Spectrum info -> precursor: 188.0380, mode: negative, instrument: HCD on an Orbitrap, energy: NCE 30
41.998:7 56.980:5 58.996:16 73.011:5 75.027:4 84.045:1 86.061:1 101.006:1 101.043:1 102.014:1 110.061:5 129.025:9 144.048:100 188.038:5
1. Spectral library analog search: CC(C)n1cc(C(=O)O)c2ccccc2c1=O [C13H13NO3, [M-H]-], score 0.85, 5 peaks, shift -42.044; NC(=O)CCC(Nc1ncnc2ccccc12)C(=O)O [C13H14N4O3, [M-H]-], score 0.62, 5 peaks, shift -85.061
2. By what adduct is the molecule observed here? [M-H]-
3. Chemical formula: C7H11NO3S
4. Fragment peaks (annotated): 144.048 C6H10NOS-; 129.025 C5H7NOS-; 110.061 C6H8NO-; 58.996 C2H3S-; 41.998 CNO-
5. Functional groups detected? carboxylic acid, lactam, thioether
6. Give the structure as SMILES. CC1(C)SCC(C(=O)O)NC1=O
